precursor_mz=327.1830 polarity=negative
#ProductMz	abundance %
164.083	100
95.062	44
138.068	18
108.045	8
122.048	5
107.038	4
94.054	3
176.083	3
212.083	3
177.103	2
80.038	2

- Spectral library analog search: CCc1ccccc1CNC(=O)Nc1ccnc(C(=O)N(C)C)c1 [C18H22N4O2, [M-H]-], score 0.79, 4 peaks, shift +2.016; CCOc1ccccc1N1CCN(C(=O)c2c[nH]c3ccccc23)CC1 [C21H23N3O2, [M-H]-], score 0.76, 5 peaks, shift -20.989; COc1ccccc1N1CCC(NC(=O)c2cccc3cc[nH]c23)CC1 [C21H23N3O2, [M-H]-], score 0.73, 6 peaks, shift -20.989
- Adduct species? [M-H]-
- Formula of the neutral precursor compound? C18H24N4O2
- MS2 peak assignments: 164.083 C8H10N3O-; 138.068 C6H8N3O-; 122.048 C6H6N2O-; 108.045 C6H6NO-; 95.062 C5H7N2-
- Contained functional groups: amide, aniline nitrogen, benzene ring, piperazine, imidazole
- Putative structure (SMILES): N1(c2ccccc2OCC)CCN(C(=O)c2c[nH]c(CC)n2)CC1
- What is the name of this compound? 1-(2-ethoxyphenyl)-4-(2-ethyl-1H-imidazole-4-carbonyl)piperazine
- Instrument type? Bruker timsTOF Pro 2
- CE: 40 eV
- CCS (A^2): 188.9
